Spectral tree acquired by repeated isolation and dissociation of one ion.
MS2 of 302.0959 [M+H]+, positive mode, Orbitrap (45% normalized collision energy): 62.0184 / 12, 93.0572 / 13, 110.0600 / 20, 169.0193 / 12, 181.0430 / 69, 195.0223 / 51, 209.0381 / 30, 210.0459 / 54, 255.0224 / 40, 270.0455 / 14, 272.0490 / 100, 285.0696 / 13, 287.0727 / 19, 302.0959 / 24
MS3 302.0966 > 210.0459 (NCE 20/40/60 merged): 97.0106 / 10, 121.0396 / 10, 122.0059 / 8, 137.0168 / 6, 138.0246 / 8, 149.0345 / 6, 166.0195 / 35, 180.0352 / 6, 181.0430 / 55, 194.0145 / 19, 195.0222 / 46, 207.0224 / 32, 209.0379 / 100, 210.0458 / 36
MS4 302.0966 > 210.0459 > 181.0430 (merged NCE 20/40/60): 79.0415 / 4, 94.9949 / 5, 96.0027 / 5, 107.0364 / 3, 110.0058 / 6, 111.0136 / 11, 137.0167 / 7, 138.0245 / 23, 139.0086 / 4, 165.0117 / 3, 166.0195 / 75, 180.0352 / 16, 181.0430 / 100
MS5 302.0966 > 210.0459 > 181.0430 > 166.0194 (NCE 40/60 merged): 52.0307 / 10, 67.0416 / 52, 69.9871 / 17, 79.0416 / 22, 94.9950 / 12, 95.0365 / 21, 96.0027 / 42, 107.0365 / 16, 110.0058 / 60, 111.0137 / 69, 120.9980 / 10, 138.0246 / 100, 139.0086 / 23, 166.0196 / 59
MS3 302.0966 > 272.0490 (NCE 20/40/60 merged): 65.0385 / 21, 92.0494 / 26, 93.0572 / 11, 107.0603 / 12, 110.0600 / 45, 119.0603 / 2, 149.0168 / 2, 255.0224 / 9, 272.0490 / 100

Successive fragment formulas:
C15H16N3O2S+ -(C6H6N)-> C9H10N2O2S+ -(CHO)-> C8H9N2OS+ -(CH3)-> C7H6N2OS+
C15H16N3O2S+ -(C2H6)-> C13H10N3O2S+
From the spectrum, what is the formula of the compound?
C15H15N3O2S
Tentative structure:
COc1ccc(OC)c2sc(NCc3ccccn3)nc12
